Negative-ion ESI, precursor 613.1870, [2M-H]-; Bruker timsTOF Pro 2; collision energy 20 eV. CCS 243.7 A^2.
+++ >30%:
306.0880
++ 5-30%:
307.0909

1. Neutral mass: 307.0957
2. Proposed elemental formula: C17H13N3O3
3. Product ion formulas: 306.0880 C17H12N3O3-
4. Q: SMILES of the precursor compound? O=C(O)c1cccc(NC(=O)c2cccc(-n3cccn3)c2)c1
5. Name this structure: 3-[3-(1H-pyrazol-1-yl)benzamido]benzoic acid
